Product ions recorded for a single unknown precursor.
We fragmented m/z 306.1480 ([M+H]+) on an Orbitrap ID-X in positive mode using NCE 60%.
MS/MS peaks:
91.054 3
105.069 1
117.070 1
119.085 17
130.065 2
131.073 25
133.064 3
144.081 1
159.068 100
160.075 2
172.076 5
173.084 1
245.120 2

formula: C20H19NO2
smiles: Cc1ccc2cccc(OCC(=O)c3ccc(C)c(C)c3)c2n1
